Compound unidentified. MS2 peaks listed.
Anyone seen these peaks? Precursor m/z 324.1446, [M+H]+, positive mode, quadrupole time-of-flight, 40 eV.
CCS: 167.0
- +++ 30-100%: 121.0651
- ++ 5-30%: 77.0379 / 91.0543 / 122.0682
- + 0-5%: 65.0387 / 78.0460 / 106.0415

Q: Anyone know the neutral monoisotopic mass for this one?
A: 323.1369
Q: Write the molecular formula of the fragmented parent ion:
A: C16H22NO6+
Q: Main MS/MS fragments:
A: 121.0651 C8H9O+, 91.0543 C7H7+, 77.0379 C6H5+
Q: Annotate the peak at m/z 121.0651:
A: C8H9O+
Q: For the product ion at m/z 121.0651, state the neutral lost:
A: C8H13NO5
Q: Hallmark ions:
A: 91.0543 = benzyl/tropylium, 77.0379 = phenyl
Q: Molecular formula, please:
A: C16H21NO6
Q: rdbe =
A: 7
Q: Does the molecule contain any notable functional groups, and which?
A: carboxylic acid, amide, methoxy, benzene ring, morpholine
Q: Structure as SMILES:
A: COc1cccc(COC(C)C(=O)N2CCOCC2C(=O)O)c1
